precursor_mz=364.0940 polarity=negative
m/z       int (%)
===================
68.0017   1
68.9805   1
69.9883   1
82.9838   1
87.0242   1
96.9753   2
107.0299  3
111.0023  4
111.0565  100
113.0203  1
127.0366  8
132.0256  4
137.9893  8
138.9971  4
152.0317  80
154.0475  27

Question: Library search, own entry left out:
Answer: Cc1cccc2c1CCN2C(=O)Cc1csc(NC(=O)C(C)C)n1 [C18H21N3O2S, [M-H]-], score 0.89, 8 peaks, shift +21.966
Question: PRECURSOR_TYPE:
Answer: [M-H]-
Question: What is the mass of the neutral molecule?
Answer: 365.1010
Question: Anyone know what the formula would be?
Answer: C17H17F2N3O2S
Question: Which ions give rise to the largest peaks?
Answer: 154.0475 C8H6F2N-; 152.0317 C8H4F2N-; 138.9971 C5H3N2OS-; 137.9893 C5H2N2OS-; 132.0256 C8H3FN-; 127.0366 C7H5F2-; 111.0023 C4H3N2S-
Question: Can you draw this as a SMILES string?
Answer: CC(C)C(=O)Nc1nc(CC(=O)N2CCc3c(F)cc(F)cc32)cs1
Question: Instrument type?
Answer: Bruker timsTOF Pro 2
Question: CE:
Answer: 60 eV
Question: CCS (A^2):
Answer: 187.5
